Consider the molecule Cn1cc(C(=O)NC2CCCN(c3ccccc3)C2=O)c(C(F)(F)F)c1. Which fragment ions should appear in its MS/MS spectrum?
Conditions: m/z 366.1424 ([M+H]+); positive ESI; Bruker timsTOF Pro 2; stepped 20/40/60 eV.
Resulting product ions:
176.033 100 C7H5F3NO+
366.142 23 C18H19F3N3O2+
346.137 15 C18H18F2N3O2+
146.097 9
348.133 7 C18H17F3N3O+
174.092 4
106.066 3
148.038 3 C6H5F3N+
107.011 2
101.020 2
156.027 2
